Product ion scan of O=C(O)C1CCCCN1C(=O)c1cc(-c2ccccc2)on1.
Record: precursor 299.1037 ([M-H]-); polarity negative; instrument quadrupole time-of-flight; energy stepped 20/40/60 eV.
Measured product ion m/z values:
• (65.9984,23) C3NO-
• (102.0347,131)
• (126.0343,37) C9H4N-
• (144.0456,999) C9H6NO-
• (255.1143,91) C15H15N2O2-
• (299.1031,178) C16H15N2O4-
CCS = 238.9
